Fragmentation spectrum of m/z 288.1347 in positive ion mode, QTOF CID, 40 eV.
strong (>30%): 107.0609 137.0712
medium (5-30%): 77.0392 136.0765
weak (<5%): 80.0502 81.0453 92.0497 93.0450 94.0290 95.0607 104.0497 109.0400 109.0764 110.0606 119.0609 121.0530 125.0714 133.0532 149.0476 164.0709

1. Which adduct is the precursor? [M+H]+
2. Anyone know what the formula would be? C15H17N3O3
3. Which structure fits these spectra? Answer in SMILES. COc1ccc(NC(=O)Cn2cc3c(n2)CCOC3)cc1
4. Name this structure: N-(4-methoxyphenyl)-2-{2H,4H,6H,7H-pyrano[4,3-c]pyrazol-2-yl}acetamide
